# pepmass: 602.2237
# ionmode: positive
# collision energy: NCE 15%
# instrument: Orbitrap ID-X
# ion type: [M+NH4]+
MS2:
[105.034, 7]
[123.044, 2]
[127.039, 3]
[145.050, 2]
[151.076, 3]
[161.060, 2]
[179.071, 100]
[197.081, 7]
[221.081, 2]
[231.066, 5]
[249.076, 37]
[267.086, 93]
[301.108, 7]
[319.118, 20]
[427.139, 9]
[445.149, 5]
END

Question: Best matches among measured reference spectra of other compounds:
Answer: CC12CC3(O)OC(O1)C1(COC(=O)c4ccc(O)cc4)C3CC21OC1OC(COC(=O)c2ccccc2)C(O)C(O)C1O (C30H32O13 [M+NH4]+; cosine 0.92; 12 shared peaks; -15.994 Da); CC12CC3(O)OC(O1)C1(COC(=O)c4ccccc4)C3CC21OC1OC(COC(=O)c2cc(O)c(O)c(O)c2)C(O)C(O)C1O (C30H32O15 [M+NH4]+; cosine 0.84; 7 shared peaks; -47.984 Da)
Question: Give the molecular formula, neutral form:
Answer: C30H32O12
Question: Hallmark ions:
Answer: 105.034 = benzoyl
Question: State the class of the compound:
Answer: Prenol lipids / Terpene glycosides
Question: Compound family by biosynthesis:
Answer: Terpenoids; Monoterpenoids; Pinane monoterpenoids
Question: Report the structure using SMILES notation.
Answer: CC12CC3(O)OC(O1)C1(COC(=O)c4ccccc4)C3CC21OC1OC(COC(=O)c2ccccc2)C(O)C(O)C1O
Question: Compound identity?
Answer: Benzoylpaeoniflorin
Question: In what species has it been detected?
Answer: Paeonia lactiflora, Paeonia emodi and others
